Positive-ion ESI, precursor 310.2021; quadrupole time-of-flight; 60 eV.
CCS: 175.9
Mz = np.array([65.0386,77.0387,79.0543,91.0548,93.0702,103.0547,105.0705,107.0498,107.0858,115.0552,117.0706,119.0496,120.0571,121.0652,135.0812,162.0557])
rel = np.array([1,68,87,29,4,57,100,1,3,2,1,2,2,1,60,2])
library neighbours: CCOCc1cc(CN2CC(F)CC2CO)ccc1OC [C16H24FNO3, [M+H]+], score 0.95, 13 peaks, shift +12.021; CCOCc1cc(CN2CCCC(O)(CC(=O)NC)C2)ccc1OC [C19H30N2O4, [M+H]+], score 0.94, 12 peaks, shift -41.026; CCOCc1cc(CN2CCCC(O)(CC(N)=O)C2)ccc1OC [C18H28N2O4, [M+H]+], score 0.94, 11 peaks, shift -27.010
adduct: [M+H]+
neutral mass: 309.1940
candidate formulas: C18H23N5 (-1.7 ppm), C17H27NO4 (+2.6 ppm), C15H24FN5O (-5.4 ppm), C12H28ClN5O2 (+5.4 ppm), C11H28N5O3P (+6.0 ppm); 14 CHNOPSFCl formulas within 10 ppm
formula: C17H27NO4
smiles: O(CC)Cc1cc(CN2CC(OC)CC2CO)ccc1OC
